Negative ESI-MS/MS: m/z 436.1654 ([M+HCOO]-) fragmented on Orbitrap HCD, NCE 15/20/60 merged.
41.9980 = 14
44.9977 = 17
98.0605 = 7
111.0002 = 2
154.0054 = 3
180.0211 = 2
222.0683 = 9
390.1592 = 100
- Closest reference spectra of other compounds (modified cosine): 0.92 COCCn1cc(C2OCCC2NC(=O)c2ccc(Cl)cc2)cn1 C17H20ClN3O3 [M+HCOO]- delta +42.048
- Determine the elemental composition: C20H26ClN3O3
- Major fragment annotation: 390.1592 C20H25ClN3O3-; 222.0683 C12H13ClNO-; 98.0605 C5H8NO-; 41.9980 CNO-
- Which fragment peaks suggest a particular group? 41.9980 = cyanate
- What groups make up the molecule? amide, lactam, benzene ring, piperidine, aryl chloride
- Connectivity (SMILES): CC(C)N1CC(NC(=O)C2CCCN(C(=O)c3ccc(Cl)cc3)C2)CC1=O
